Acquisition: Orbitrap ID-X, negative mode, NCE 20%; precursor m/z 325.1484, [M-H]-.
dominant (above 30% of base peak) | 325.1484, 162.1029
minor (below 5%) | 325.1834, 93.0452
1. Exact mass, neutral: 326.1565
2. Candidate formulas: C15H20F2N4O2 (+0.7 ppm), C18H22N4S (-2.6 ppm), C10H21ClF2N8 (+3.4 ppm); 21 CHNOPSFCl formulas within 5 ppm
3. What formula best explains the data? C18H22N4S
4. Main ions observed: 162.1029 C9H12N3-
5. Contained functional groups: aniline nitrogen; benzene ring; pyridine; piperazine
6. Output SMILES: Cc1ccc(NC(=S)N2CCN(c3ccccn3)CC2)c(C)c1
